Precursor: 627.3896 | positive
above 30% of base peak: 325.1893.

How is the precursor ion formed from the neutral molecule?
[2M+Na]+
Which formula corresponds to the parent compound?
C18H26N2O2
Instrument:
Bruker timsTOF Pro 2
CE:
40 eV
Collision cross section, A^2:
257.6
